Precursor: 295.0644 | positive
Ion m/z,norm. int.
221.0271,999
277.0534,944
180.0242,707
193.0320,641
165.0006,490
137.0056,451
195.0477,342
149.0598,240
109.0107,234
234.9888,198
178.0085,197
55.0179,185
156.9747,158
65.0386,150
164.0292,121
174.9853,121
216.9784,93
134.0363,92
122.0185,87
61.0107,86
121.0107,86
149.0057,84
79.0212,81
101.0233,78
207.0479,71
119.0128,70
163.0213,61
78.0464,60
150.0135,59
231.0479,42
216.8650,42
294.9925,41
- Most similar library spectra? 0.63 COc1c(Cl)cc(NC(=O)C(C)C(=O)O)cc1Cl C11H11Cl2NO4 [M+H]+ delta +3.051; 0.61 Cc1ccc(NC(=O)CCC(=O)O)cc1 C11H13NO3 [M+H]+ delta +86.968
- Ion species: [M+H]+
- Formula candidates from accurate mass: C12H8F2N4O3 (+2.3 ppm), C7H12ClFN8S (-2.4 ppm), C14H14O5S (+3.2 ppm), C8H16F2O7S (-4.6 ppm); 28 CHNOPSFCl formulas within 5 ppm
- Molecular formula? C14H14O5S
- Can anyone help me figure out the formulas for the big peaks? 277.0534 C14H13O4S+; 221.0271 C11H9O3S+; 195.0477 C10H11O2S+; 193.0320 C10H9O2S+; 180.0242 C9H8O2S+; 178.0085 C9H6O2S+; 156.9747 C9HOS+; 55.0179 C3H3O+
- In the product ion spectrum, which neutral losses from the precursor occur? H2O (water) to 277.0534
- Which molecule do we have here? MSA-2
- 2D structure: COc1cc2cc(C(=O)CCC(=O)O)sc2cc1OC
- Which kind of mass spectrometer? Orbitrap ID-X, MSn scans merged into one pseudo-MS2
- Collision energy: stepped or merged NCE 15/20/40/60
